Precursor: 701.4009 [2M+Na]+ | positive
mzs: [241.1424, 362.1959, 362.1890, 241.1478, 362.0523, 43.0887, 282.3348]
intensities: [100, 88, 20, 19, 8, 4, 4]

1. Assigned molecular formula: C19H25N5O
2. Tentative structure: Cc1cc(C)c(C(=O)N2CC(c3nc(C4CC4)n[nH]3)C(C3CC3)C2)[nH]1
3. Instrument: Bruker timsTOF Pro 2
4. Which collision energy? 60 eV
5. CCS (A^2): 268.3
